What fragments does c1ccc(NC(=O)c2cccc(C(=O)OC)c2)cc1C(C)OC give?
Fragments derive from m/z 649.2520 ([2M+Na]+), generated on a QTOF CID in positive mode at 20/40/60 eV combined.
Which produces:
-----
[158.012,9]
[163.039,10]
[165.070,5]
[282.113,100]
[336.122,40]
-----
